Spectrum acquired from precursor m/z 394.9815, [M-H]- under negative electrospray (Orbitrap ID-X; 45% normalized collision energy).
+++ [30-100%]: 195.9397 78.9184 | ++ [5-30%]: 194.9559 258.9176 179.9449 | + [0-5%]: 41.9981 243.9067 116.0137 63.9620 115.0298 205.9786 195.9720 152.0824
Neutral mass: 395.9892. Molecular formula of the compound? C14H13BrN4O3S. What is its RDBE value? 10. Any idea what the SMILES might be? Cc1c(CC(=O)NS(=O)(=O)c2cc(Br)cc(C#N)c2)cnn1C.
